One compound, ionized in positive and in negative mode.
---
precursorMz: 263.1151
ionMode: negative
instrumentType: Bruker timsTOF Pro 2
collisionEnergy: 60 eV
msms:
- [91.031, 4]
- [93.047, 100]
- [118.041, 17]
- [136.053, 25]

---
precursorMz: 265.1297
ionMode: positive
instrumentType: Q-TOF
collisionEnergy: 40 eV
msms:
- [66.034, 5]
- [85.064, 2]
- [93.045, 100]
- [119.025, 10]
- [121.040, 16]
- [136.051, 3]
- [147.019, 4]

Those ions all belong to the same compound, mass 264.1224 from 263.1151 as [M-H]-, 264.1224 from 265.1297 as [M+H]+.
formula: C12H16N4O3
fragments: from the [M+H]+ precursor, 147.019 C7H3N2O2+, 121.040 C6H5N2O+, 119.025 C6H3N2O+, 93.045 C5H5N2+, 66.034 C4H4N+
smiles: CC1(NC(=O)Nc2ccc(C(N)=O)nc2)CCOC1
